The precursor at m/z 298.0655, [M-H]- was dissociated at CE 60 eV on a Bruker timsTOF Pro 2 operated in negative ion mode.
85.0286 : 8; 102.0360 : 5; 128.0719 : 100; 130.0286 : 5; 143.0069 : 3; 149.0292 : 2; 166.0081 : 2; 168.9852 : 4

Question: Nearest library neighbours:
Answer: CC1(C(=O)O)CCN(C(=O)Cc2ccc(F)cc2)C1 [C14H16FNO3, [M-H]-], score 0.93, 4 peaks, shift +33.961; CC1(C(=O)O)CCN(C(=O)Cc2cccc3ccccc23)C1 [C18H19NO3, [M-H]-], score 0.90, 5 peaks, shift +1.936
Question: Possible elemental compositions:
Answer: C13H7F2N7 (-1.1 ppm), C14H15ClFNO3 (+1.1 ppm), C13H12F3N3S (+7.9 ppm), C7H9F4N7O2 (-8.7 ppm), C10H19FNO4PS (-9.6 ppm); 47 CHNOPSFCl formulas within 10 ppm
Question: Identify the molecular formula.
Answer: C14H15ClFNO3
Question: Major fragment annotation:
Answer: 130.0286 C8H4NO-, 128.0719 C6H10NO2-, 85.0286 C4H5O2-
Question: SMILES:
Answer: CC1(C(=O)O)CCN(C(=O)Cc2c(F)cccc2Cl)C1
